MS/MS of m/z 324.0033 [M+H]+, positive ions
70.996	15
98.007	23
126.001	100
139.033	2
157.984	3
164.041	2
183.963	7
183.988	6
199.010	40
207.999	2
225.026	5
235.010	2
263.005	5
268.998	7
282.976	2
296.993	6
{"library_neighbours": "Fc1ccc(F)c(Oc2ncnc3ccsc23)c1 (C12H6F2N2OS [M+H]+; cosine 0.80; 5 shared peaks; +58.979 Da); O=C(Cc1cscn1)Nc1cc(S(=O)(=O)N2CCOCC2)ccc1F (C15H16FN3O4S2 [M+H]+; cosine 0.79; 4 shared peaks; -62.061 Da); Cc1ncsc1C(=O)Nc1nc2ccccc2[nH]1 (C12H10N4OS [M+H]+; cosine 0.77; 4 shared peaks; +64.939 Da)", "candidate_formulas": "C15H5ClF3NO2 (-0.2 ppm), C16H3F2N3OS (-1.4 ppm), C10H2F5N3O4 (-1.6 ppm), C13H10ClN3OS2 (+2.0 ppm), C10H6ClN7O2S (-9.9 ppm); 80 CHNOPSFCl formulas within 10 ppm", "formula": "C13H10ClN3OS2", "fragments": "199.010 C8H8ClN2S+; 126.001 C5H4NOS+; 98.007 C4H4NS+", "smiles": "Cc1ncsc1C(=O)N(C)c1nc2cc(Cl)ccc2s1", "instrument": "Bruker timsTOF Pro 2", "collision_energy": "40 eV", "ccs": "171.3"}
